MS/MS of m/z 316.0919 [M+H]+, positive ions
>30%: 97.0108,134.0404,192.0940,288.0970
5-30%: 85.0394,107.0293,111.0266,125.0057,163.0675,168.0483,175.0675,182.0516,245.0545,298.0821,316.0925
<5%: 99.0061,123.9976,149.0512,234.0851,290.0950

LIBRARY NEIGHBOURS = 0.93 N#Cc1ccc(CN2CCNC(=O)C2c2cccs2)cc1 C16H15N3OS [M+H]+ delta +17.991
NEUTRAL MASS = 315.0842
FORMULA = C16H14FN3OS
FRAGMENTS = 192.0940 C10H11FN3+, 134.0404 C8H5FN+, 97.0108 C5H5S+
RDBE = 11
GROUPS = lactam, tertiary amine, nitrile, benzene ring, piperazine, thiophene, aryl fluoride
SMILES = N#Cc1ccc(F)c(CN2CCNC(=O)C2c2cccs2)c1
NAME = 4-fluoro-3-{[3-oxo-2-(thiophen-2-yl)piperazin-1-yl]methyl}benzonitrile
INSTRUMENT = Bruker timsTOF Pro 2
COLLISION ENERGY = 20/40/60 eV combined
CCS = 173.1
